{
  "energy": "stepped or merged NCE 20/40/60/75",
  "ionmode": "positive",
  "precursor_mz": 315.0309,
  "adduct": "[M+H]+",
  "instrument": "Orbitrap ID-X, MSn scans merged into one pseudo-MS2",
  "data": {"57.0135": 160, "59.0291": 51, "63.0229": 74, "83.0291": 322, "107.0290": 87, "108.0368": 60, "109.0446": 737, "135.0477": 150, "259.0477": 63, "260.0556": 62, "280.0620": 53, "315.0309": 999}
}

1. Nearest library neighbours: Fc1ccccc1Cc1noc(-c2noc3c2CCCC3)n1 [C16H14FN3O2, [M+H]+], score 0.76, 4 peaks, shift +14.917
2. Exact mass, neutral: 314.0234
3. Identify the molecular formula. C14H7ClF4N2
4. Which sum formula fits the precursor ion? C14H8ClF4N2+
5. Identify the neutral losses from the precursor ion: Cl (a chlorine radical) to 280.0620
6. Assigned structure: Fc1ccc(-c2cn3cc(C(F)(F)F)cc(Cl)c3n2)cc1
